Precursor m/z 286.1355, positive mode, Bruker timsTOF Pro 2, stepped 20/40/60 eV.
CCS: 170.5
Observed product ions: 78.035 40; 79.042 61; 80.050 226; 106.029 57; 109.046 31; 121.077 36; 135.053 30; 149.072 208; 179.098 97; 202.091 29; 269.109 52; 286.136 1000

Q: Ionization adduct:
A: [M+H]+
Q: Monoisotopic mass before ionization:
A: 285.1277
Q: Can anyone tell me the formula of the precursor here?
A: C16H17FN3O+
Q: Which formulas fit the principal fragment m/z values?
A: 179.098 C10H12FN2+; 149.072 C8H9N2O+; 106.029 C6H4NO+
Q: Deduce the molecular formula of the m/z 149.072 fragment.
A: C8H9N2O+
Q: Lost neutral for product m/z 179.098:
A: C6H5NO
Q: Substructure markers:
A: 109.046 = fluorobenzyl
Q: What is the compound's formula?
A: C16H16FN3O
Q: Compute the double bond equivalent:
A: 10
Q: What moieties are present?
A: amide; secondary amine; benzene ring; pyridine; piperazine; aryl fluoride
Q: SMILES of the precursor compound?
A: O=C(c1ccncc1)N1CCNCC1c1cccc(F)c1
Q: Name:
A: 2-(3-fluorophenyl)-1-(pyridine-4-carbonyl)piperazine
